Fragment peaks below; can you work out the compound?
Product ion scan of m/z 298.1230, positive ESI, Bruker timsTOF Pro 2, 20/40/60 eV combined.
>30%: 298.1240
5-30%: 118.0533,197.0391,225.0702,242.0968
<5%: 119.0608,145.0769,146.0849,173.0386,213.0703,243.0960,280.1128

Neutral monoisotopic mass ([M+H]+): 298.1230 - 1.0073 = 297.1157 Da
Taking C13H19N3O3S from the 31 candidates at 10 ppm (+3.4 ppm error, RDBE 6).
Explaining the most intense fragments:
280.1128 C13H18N3O2S+, loss of water (H2O)
242.0968 C10H16N3O2S+, loss of C3H4O
225.0702 C10H13N2O2S+, loss of C3H7NO
197.0391 C8H9N2O2S+, loss of C5H11NO
146.0849 C9H10N2+, loss of C4H10NO3S
119.0608 C7H7N2+, loss of C6H13NO3S
118.0533 C7H6N2+, loss of C6H14NO3S
Give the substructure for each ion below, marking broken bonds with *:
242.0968 *N1CCC(Nc2ccc(S(C)(=O)=O)cn2)C1
225.0702 *CCC(C*)Nc1ccc(S(C)(=O)=O)cn1
We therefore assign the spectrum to CCC(=O)N1CCC(Nc2ccc(S(C)(=O)=O)cn2)C1, a compound of formula C13H19N3O3S.
